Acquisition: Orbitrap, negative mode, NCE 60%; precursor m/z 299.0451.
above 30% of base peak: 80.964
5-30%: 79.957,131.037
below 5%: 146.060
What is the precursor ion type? [M-H]-
Determine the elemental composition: C10H12N4O5S
Neutral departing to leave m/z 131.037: C4H8O5S
Any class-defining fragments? 79.957 = SO3 radical anion
Index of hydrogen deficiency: 7
Assigned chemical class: Organoheterocyclic compounds > Indoles and derivatives
Groups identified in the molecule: phenol, aniline nitrogen, sulfonic acid, urea, benzene ring
Compound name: Carbazochrome sulfonic acid
Which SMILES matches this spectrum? S(=O)(=O)(O)C1Cc2cc(N=NC(N)=O)c(O)cc2N1C
